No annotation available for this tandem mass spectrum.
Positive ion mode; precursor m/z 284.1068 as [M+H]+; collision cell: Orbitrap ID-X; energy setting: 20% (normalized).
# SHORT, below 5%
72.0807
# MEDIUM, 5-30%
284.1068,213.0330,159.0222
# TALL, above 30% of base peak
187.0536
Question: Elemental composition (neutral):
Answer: C12H17N3O3S
Question: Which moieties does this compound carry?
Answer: ester; urea; thiazole
Question: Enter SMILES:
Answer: CCOC(=O)c1sc(NC(=O)NCC2CC2)nc1C
